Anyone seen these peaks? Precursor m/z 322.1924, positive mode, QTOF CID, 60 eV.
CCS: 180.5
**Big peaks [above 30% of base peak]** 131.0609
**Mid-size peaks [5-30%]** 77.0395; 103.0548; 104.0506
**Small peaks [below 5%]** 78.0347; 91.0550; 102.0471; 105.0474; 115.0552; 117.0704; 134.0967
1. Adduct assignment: [M+H]+
2. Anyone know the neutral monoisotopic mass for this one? 321.1841
3. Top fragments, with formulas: 131.0609 C8H7N2+, 117.0704 C9H9+, 103.0548 C8H7+, 102.0471 C8H6+, 77.0395 C6H5+
4. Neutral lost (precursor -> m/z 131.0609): C12H17NO
5. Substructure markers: 77.0395 = phenyl
6. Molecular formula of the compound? C20H23N3O
7. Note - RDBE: 11
8. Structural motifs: tertiary amine; benzene ring; morpholine; pyrazole
9. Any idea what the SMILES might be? CC1COC(c2ccccc2)C(C)N1Cc1ccc2cn[nH]c2c1
10. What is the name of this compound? 6-[(3,5-dimethyl-2-phenylmorpholin-4-yl)methyl]-1H-indazole
